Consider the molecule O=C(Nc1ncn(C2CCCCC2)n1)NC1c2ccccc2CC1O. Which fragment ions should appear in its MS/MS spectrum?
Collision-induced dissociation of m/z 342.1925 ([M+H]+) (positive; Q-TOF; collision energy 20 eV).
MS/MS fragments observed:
#1 111.031   3%
#2 128.057   22%
#3 133.065   14%
#4 150.092   3%
#5 193.109   8%
#6 210.136   100%
#7 342.193   7%
